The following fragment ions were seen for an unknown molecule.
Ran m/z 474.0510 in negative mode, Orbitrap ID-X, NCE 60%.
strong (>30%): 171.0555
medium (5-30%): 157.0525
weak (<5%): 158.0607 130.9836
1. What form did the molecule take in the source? [M+Cl]-
2. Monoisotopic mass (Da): 439.0814
3. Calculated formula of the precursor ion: C19H16ClF3N3O4S-
4. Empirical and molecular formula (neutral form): C19H16F3N3O4S
5. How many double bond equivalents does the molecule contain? 12
6. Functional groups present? sulfonamide, benzene ring, trifluoromethyl
7. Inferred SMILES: O=c1ccc(-c2ccccc2)nn1CCNS(=O)(=O)c1ccc(OC(F)(F)F)cc1
